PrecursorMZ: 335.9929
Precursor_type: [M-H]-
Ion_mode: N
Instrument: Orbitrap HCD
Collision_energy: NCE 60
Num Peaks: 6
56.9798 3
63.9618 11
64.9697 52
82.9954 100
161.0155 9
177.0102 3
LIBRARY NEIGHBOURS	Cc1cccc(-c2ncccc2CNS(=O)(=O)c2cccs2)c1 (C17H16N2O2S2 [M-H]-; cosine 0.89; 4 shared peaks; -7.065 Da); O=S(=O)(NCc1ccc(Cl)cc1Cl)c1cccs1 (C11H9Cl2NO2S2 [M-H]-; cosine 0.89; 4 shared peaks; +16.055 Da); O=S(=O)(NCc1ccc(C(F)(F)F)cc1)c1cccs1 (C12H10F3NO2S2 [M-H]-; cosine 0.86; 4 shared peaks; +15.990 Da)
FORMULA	C15H12ClNO2S2
RDBE	10
SMILES	O=S(=O)(NCc1cccs1)c1ccc(Cl)c2ccccc12
NAME	[(4-chloronaphthyl)sulfonyl](2-thienylmethyl)amine
